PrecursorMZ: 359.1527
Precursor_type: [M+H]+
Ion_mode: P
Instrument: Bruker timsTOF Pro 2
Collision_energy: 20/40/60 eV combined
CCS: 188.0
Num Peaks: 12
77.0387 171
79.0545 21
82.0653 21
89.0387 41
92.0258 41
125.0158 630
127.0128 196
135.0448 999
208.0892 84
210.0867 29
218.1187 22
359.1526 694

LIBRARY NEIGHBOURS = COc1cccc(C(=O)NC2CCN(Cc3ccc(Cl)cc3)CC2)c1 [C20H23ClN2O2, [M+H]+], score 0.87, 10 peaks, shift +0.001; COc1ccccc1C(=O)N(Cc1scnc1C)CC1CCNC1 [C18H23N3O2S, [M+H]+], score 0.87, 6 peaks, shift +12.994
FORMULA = C20H23ClN2O2
FRAGMENTS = 208.0892 C12H15ClN+; 135.0448 C8H7O2+; 125.0158 C7H6Cl+; 89.0387 C7H5+; 77.0387 C6H5+
DIAGNOSTIC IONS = 135.0448 = methylenedioxybenzyl or methoxybenzoyl; 125.0158 = chlorobenzyl; 77.0387 = phenyl
SMILES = COc1ccccc1C(=O)NC1CCN(Cc2ccc(Cl)cc2)CC1
NAME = N-{1-[(4-chlorophenyl)methyl]piperidin-4-yl}-2-methoxybenzamide
